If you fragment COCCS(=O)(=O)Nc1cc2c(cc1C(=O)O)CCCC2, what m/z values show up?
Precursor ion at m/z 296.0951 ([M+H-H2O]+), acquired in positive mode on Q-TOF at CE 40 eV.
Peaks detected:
147.1046,1.00 [C10H13N+]
173.0842,0.64 [C11H11NO+]
130.0663,0.54 [C9H8N+]
220.0434,0.53 [C11H10NO2S+]
119.0736,0.46 [C8H9N+]
146.0970,0.44 [C10H12N+]
144.0815,0.28 [C10H10N+]
175.0996,0.22 [C11H13NO+]
145.0887,0.19 [C10H11N+]
117.0583,0.18 [C8H7N+]
145.0527,0.18 [C9H7NO+]
172.0763,0.16 [C11H10NO+]
117.0702,0.12 [C9H9+]
120.9959,0.11 [C3H5O3S+]
118.0778,0.09 [C9H10+]
200.1080,0.08
Ion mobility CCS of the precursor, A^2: 168.9
